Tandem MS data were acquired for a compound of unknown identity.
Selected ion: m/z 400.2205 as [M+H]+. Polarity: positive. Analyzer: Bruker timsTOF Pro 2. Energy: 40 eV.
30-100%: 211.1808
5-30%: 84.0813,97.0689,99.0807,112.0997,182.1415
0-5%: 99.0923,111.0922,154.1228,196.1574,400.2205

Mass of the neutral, [M+H]+ basis: 400.2205 - 1.0073 = 399.2132 Da
Elemental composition C20H28F3N3O2 (-0.3 ppm, RDBE 7), picked from 63 formulas within 10 ppm.
So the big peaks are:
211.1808 C12H23N2O+, loss of C8H6F3NO
182.1415 C10H18N2O+, loss of C10H11F3NO
154.1228 C9H16NO+, loss of C11H13F3N2O
112.0997 C6H12N2+, loss of C14H17F3NO2
99.0807 C6H11O+, loss of C14H18F3N3O
84.0813 C5H10N+, loss of C15H19F3N2O2
Fragment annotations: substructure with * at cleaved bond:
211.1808 *C(C)N1CCN(CC2CCOCC2)CC1
182.1415 *N1CCN(CC2CCOCC2)CC1
112.0997 *C(C)N1CCN(*)CC1
99.0807 *CC1CCOCC1
The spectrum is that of 2-{4-[(oxan-4-yl)methyl]piperazin-1-yl}-N-[2-(trifluoromethyl)phenyl]propanamide, C20H28F3N3O2, SMILES CC(C(=O)Nc1ccccc1C(F)(F)F)N1CCN(CC2CCOCC2)CC1.
